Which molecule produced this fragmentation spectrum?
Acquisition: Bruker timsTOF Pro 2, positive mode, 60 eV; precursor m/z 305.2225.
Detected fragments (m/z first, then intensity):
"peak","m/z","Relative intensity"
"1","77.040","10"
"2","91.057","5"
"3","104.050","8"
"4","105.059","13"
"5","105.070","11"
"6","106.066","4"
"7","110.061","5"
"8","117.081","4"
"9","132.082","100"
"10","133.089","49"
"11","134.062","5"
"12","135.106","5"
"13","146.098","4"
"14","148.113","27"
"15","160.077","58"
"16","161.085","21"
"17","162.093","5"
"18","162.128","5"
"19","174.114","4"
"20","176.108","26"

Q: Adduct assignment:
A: [M+H]+
Q: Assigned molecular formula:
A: C18H28N2O2
Q: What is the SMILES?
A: C1CCOC1CCN(C)C(=O)c1ccc(C(C)C)nc1CC
